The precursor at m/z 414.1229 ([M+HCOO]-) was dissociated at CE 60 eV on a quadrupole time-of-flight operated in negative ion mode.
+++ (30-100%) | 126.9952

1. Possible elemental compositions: C20H20ClN3O2 (+0.8 ppm), C10H17F6N5O3 (+3.1 ppm), C8H22F3N7O2S2 (+5.0 ppm), C13H24F5NOS2 (+7.4 ppm), C17H24ClN3O2S (-8.3 ppm); 92 CHNOPSFCl formulas within 10 ppm
2. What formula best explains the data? C20H20ClN3O2
3. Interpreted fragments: 126.9952 C6H4ClO-
4. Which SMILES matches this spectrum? N#Cc1cccc(NCC(=O)N2CCC(Oc3ccccc3Cl)CC2)c1
